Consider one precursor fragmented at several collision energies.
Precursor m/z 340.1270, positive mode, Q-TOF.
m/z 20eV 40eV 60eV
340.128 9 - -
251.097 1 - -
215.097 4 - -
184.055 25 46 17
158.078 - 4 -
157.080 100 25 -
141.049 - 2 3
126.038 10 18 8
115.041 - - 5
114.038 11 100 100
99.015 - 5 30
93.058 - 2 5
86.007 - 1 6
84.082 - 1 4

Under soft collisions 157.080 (C7H13N2S+) leads; under hard collisions 114.038 (C5H8NS+) leads.
1. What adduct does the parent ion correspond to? [M+H]+
2. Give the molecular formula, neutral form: C14H21N5OS2
3. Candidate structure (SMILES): CCCCc1nnc(NC(=O)N(C)Cc2cnc(CC)s2)s1
